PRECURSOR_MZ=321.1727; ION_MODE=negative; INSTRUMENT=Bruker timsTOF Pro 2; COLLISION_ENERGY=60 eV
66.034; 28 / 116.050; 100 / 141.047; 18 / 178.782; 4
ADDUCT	[M-H]-
CANDIDATE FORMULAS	C19H22N4O (+1.9 ppm), C15H27FO6 (+2.5 ppm), C9H20F2N10O (+3.1 ppm); 25 CHNOPSFCl formulas within 10 ppm
FORMULA	C19H22N4O
SMILES	O=C(NCc1cc2ccccc2[nH]1)N1CCC(n2cccc2)CC1
